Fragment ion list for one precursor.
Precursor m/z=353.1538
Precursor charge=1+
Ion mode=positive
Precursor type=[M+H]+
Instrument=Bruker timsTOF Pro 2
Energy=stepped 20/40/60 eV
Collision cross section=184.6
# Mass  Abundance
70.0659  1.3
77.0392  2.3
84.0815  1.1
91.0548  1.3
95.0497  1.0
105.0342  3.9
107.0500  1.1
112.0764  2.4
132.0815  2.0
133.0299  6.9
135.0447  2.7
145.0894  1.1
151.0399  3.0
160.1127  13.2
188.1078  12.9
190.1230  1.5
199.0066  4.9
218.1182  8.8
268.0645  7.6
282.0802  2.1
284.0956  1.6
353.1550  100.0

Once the [M+H]+ adduct is accounted for, M = 353.1538 - 1.0073 = 352.1465 Da.
Mass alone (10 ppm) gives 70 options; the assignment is C17H24N2O4S, error +2.4 ppm, RDBE 7.
Diagnostic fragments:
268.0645 C12H14NO4S+, loss of piperidine (C5H11N)
218.1182 C13H16NO2+, loss of C4H9NO2S
199.0066 C8H7O4S+, loss of C9H18N2
188.1078 C12H14NO+, loss of C5H11NO3S
160.1127 C11H14N+, loss of C6H11NO4S
133.0299 C8H5O2+, loss of C9H20N2O2S
105.0342 C7H5O+, loss of C10H20N2O3S; benzoyl
The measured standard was 1-[4-methoxy-3-(pyrrolidine-1-sulfonyl)benzoyl]piperidine (C17H24N2O4S), SMILES COc1ccc(C(=O)N2CCCCC2)cc1S(=O)(=O)N1CCCC1.
